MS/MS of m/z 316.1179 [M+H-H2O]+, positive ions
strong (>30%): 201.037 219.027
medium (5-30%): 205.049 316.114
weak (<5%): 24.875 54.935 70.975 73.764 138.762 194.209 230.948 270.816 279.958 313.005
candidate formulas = C18H20FNO2S (+3.9 ppm), C13H18F3N5S (-6.9 ppm), C10H24NO9P (+7.0 ppm), C12H21Cl2N7 (-7.1 ppm), C13H20F5NOS (+7.8 ppm); 58 CHNOPSFCl formulas within 10 ppm
formula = C18H20FNO2S
precursor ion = C18H19FNOS+
fragments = 219.027 C12H8FOS+, 201.037 C12H9OS+
smiles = Cc1sc(C(=O)N(C)CC(O)C2CC2)cc1-c1ccc(F)cc1
instrument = Bruker timsTOF Pro 2
collision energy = 20 eV
ccs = 181.7
